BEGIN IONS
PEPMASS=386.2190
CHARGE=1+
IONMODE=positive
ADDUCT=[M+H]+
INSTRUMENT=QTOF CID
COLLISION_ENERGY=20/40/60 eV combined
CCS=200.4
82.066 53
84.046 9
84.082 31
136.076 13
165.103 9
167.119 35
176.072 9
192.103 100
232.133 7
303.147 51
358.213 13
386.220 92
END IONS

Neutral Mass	385.2114
Candidate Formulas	C12H29ClFN9O2 (+0.1 ppm), C20H27N5O3 (+0.9 ppm), C17H33F2NO4S (+4.9 ppm); 50 CHNOPSFCl formulas within 10 ppm
Formula	C20H27N5O3
Groups	amide; methoxy; secondary amine; benzene ring; piperidine
Smiles	COc1cc2c(cc1OC)CN(C(=O)c1nnn(C3CCNCC3)c1C)CC2
